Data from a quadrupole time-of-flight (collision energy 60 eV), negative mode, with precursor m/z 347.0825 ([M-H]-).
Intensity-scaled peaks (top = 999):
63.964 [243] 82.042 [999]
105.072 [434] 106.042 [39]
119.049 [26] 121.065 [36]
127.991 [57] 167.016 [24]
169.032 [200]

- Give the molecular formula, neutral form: C15H16N4O4S
- Propose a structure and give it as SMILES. N#CCCn1ccc(NS(=O)(=O)c2ccc(CC)c(C(=O)O)c2)n1
